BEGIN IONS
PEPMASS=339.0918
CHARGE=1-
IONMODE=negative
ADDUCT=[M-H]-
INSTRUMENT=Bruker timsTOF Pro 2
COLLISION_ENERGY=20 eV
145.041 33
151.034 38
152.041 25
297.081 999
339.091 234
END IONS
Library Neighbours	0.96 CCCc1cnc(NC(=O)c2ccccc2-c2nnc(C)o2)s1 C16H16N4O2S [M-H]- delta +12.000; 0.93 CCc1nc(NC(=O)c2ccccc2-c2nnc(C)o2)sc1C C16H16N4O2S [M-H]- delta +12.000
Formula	C17H16N4O2S
Fragments	297.081 C15H13N4OS-; 151.034 C7H7N2S-; 145.041 C8H5N2O-
Name	2-(5-methyl-1,3,4-oxadiazol-2-yl)-N-(4,5,6,7-tetrahydro-1,3-benzothiazol-2-yl)benzamide
Smiles	Cc1nnc(-c2ccccc2C(=O)Nc2nc3c(s2)CCCC3)o1
